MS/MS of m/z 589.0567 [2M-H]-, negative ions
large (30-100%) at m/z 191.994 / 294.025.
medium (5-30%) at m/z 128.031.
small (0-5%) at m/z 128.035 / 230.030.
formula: C10H11F2NO5S
smiles: CC(O)(CNS(=O)(=O)c1cc(F)ccc1F)C(=O)O
instrument: Bruker timsTOF Pro 2
collision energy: stepped 20/40/60 eV
ccs: 209.2
